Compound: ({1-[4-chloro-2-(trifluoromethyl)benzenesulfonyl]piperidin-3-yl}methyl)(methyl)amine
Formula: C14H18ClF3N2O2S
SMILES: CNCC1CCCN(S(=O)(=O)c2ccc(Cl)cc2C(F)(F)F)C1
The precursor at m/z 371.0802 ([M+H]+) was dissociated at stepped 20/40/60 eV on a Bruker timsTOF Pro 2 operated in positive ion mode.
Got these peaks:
# mass/charge INTENSITY
68.0495 0.023
82.0651 0.257
84.0809 0.042
96.0813 0.087
97.0887 0.090
175.9839 0.058
178.9873 0.259
242.9491 0.162
285.9920 0.114
340.0383 0.056
371.0816 1.000
Collision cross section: 173.8
